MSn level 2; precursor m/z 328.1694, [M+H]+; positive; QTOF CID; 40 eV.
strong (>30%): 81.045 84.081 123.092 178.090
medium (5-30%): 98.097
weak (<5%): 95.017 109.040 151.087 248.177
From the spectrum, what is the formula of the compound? C15H25N3O3S
Fragment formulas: 178.090 C7H16NO2S+, 123.092 C7H11N2+, 81.045 C4H5N2+
Which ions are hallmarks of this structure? 84.081 = tetrahydropyridinium (piperidine type)
Predicted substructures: amide; sulfone; piperidine; pyrazole
Assigned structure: CC(C)n1ccc(CC(=O)N2CCCCC2CS(C)(=O)=O)n1
